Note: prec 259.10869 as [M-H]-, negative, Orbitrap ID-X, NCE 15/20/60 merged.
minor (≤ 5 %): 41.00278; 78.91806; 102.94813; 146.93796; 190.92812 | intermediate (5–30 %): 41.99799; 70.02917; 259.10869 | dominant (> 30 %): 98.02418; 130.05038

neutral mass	260.1161
formula	C14H16N2O3
fragments	130.05038 C5H8NO3-, 98.02418 C4H4NO2-, 41.99799 CNO-
smiles	c12ccccc1[nH]cc2CC(NC(C)=O)C(=O)OC
